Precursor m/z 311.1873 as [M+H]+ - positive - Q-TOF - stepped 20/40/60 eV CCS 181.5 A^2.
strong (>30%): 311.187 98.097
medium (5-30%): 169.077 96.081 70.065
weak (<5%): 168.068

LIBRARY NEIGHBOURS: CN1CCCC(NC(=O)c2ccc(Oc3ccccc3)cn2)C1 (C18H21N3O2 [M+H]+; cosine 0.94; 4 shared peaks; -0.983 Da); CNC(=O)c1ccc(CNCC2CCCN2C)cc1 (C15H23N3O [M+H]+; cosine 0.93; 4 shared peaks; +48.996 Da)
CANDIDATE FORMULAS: C18H22N4O (+2.1 ppm), C14H27FO6 (+2.8 ppm), C8H23FN10S (-3.8 ppm), C11H19FN10 (+7.1 ppm), C14H28ClFN2O2 (-7.4 ppm); 24 CHNOPSFCl formulas within 10 ppm
FORMULA: C18H22N4O
FRAGMENTS: 169.077 C11H9N2+, 98.097 C6H12N+, 96.081 C6H10N+
GROUPS: amide, tertiary amine, benzene ring, piperidine
SMILES: CN1CCC(NC(=O)c2nc3ccccc3nc2C2CC2)CC1
NAME: 3-cyclopropyl-N-(1-methylpiperidin-4-yl)quinoxaline-2-carboxamide
